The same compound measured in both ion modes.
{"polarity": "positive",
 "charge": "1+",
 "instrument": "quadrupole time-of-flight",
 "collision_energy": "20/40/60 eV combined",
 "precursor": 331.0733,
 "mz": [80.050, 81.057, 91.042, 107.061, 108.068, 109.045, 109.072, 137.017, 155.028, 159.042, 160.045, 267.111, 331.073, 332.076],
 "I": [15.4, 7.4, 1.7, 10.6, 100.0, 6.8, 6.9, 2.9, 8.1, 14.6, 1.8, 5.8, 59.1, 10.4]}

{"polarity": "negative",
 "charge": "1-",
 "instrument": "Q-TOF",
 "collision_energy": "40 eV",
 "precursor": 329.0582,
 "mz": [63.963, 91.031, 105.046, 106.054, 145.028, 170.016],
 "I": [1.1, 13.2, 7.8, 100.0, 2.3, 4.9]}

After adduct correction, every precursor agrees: 330.0660 from 331.0733 as [M+H]+; 330.0655 from 329.0582 as [M-H]-.
Suggest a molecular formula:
C14H13F3N2O2S
Peak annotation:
from the [M+H]+ precursor, 159.042 C8H6F3+; 155.028 C6H7N2OS+; 108.068 C6H8N2+; 107.061 C6H7N2+; 80.050 C5H6N+
Elucidated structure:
Cc1ncccc1NS(=O)(=O)Cc1ccccc1C(F)(F)F
